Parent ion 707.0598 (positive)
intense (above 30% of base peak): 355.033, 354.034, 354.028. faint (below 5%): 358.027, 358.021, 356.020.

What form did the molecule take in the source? [2M+H]+. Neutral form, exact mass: 353.0252. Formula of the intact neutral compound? C12H11N5O4S2. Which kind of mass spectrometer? Bruker timsTOF Pro 2. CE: 40 eV. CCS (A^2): 238.8.
